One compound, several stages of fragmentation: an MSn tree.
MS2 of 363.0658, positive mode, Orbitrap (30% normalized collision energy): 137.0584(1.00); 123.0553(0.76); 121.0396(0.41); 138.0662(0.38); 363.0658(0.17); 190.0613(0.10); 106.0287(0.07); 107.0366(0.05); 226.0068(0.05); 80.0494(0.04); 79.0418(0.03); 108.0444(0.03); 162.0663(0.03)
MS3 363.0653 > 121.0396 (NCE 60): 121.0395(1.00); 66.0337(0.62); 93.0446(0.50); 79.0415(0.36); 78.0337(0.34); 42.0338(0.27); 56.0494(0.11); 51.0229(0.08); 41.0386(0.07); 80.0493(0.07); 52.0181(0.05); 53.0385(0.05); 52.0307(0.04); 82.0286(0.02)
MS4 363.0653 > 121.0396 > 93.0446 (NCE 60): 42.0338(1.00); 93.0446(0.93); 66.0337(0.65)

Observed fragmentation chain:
C16H13ClFN4O3+ -(C10H8ClFN2O2)-> C6H5N2O+ -(CO)-> C5H5N2+
{"adduct": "[M+H]+", "formula": "C16H12ClFN4O3", "class": "Pyrrolidines / Phenylpyrrolidines", "smiles": "O=C(NNC1CC(=O)N(c2ccc(F)c(Cl)c2)C1=O)c1ccncc1", "name": "N'-[1-(3-chloro-4-fluorophenyl)-2,5-dioxopyrrolidin-3-yl]pyridine-4-carbohydrazide"}
